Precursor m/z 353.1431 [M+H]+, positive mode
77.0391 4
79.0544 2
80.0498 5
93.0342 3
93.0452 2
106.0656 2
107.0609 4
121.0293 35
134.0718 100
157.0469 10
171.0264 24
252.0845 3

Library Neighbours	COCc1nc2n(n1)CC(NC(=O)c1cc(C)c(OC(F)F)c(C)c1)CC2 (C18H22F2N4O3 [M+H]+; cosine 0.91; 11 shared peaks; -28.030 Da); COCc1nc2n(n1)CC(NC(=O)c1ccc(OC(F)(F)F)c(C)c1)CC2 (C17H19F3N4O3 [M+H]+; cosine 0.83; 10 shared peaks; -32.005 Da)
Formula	C16H18F2N4O3
Fragments	171.0264 C8H5F2O2+, 134.0718 C7H8N3+, 107.0609 C6H7N2+, 80.0498 C5H6N+, 77.0391 C6H5+
Groups	amide, methoxy, benzene ring
Smiles	COCc1nc2n(n1)CC(NC(=O)c1ccc(OC(F)F)cc1)CC2
Instrument	Bruker timsTOF Pro 2
Collision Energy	60 eV
Ccs	185.7
